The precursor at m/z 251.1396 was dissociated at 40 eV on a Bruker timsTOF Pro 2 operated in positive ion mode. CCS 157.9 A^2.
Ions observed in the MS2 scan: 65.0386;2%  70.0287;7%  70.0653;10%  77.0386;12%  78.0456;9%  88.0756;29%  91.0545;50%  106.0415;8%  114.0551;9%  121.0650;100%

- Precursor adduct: [M+H]+
- Formula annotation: C13H18N2O3
- Which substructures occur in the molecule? methoxy; urea; benzene ring; morpholine
- Suggested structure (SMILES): c1(CNC(=O)N2CCOCC2)cccc(OC)c1
